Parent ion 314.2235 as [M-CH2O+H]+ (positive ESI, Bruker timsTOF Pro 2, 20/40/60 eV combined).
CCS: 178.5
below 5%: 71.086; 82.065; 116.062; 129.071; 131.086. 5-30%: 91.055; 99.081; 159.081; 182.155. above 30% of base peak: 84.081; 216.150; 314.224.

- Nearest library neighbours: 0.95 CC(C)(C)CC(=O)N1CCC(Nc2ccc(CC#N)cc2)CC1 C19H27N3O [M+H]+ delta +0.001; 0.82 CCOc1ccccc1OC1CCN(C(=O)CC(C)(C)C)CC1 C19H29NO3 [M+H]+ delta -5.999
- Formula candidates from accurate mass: C20H29N3O2 (+2.4 ppm), C17H33ClF3N (+4.2 ppm), C15H30ClN7 (+4.9 ppm), C15H29F4N3O (+6.2 ppm), C13H26FN9O (+6.9 ppm); 20 CHNOPSFCl formulas within 10 ppm
- Which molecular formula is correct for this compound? C20H29N3O2
- Do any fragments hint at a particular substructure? 91.055 = benzyl/tropylium, 84.081 = tetrahydropyridinium (piperidine type)
- Candidate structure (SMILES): CN(C)C(=O)CC1CCN(C(=O)NCc2ccc3c(c2)CCC3)CC1
- Which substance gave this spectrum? N-[(2,3-dihydro-1H-inden-5-yl)methyl]-4-[(dimethylcarbamoyl)methyl]piperidine-1-carboxamide
